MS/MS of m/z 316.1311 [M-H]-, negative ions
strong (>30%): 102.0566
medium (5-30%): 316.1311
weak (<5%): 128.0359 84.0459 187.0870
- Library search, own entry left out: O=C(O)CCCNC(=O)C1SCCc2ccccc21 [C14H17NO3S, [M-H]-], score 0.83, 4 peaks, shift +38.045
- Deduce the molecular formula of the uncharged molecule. C16H19N3O4
- What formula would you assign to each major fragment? 128.0359 C5H6NO3-; 102.0566 C4H8NO2-
- What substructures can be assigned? carboxylic acid, urea, benzene ring, pyridine
- SMILES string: Cn1c(=O)c(CNC(=O)NCCCC(=O)O)cc2ccccc21
- Name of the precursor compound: 4-({[(1-methyl-2-oxo-1,2-dihydroquinolin-3-yl)methyl]carbamoyl}amino)butanoic acid
- Instrument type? Bruker timsTOF Pro 2
- Which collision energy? 20/40/60 eV combined
- CCS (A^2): 174.7
